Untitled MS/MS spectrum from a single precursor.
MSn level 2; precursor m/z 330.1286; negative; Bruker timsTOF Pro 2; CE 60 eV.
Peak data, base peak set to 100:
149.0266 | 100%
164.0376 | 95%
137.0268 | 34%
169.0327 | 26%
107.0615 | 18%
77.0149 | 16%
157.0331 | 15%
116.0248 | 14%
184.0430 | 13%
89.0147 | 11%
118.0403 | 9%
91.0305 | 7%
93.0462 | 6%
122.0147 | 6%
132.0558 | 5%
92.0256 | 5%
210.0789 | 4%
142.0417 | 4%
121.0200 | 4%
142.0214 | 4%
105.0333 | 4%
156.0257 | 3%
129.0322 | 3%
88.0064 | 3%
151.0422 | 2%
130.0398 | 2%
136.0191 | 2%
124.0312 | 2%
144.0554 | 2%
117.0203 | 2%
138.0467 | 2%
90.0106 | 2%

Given [M-H]-, one obtains M = 330.1286 + 1.0073 = 331.1359 Da.
Neutral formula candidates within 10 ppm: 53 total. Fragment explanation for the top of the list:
C15H15F2N7 +0.5 ppm, 100%
C17H21N3O2S +1.3 ppm, 100%
C14H19F2N3O4 +4.6 ppm, 99%
C10H18FN9OS +6.0 ppm, 99%
Tie-break: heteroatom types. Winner C15H15F2N7 (+0.5 ppm, RDBE 11); runner-up C17H21N3O2S needs more element kinds.
MS2 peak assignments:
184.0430 C6H4F2N5-, loss of C9H10N2
169.0327 C6H3F2N4-, loss of C9H11N3
164.0376 C6H3FN5-, loss of C9H11FN2
149.0266 C6H2FN4-, loss of C9H12FN3
132.0558 C7H6N3-, loss of C8H8F2N4
107.0615 C6H7N2-, loss of C9H7F2N5
93.0462 C5H5N2-, loss of C10H9F2N5
91.0305 C5H3N2-, loss of C10H11F2N5
89.0147 C5HN2-, loss of C10H13F2N5
So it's FC(F)c1nnc2ccc(NC3CCN(c4ccccn4)C3)nn12, which fits C15H15F2N7.
Alternative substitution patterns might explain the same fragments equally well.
